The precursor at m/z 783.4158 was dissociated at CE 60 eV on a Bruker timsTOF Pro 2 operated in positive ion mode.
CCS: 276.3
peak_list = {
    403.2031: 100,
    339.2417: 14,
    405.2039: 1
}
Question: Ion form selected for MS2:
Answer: [2M+Na]+
Question: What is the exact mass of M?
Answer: 380.2134
Question: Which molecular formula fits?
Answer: C20H32N2O3S
